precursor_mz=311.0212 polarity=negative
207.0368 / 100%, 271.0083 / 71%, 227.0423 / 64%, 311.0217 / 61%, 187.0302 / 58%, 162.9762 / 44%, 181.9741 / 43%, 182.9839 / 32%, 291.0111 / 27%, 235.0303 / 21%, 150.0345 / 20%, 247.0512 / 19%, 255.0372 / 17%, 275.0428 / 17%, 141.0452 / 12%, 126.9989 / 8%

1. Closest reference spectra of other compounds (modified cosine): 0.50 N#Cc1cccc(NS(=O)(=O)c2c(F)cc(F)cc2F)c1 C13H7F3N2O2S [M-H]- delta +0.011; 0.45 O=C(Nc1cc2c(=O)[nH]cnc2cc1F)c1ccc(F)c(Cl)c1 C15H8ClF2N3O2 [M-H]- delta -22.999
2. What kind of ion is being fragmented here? [M-H]-
3. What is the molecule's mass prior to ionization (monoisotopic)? 312.0277
4. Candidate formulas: C14H8ClF3N2O (+2.4 ppm), C7H10F2N6O2S2 (+3.2 ppm), C8H11Cl2FN6O2 (-6.3 ppm), C17H4F4N2 (-8.3 ppm), C11H17ClO4S2 (+9.0 ppm); 88 CHNOPSFCl formulas within 10 ppm
5. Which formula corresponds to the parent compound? C14H8ClF3N2O
6. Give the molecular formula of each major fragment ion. 271.0083 C14H5ClFN2O-, 227.0423 C13H5F2N2-, 187.0302 C13H3N2-
7. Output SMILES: N#Cc1ccc(Cn2cc(C(F)(F)F)cc(Cl)c2=O)cc1
8. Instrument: Bruker timsTOF Pro 2
9. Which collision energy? 20/40/60 eV combined
10. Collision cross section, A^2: 161.8
